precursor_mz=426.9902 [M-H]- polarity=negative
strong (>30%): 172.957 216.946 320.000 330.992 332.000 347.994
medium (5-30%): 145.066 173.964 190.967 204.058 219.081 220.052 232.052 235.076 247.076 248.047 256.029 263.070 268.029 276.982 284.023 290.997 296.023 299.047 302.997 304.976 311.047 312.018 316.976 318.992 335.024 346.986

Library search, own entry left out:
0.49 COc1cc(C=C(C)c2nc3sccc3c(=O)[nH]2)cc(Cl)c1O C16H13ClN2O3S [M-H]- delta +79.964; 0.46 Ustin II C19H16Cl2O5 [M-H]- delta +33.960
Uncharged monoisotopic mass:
427.9985
Chemical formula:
C19H15Cl3O5
What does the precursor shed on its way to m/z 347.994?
C2H4ClO
NPClassifier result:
Polyketides / Aromatic polyketides
Compound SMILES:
CC=C(C)c1c(Cl)c(O)c(C)c2c1Oc1c(Cl)c(O)c(Cl)c(C)c1C(=O)O2
Assigned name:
Ustin
Source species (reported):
Aspergillus nidulans, Aspergillus unguis
Instrument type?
Orbitrap ID-X
Energy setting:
NCE 60%
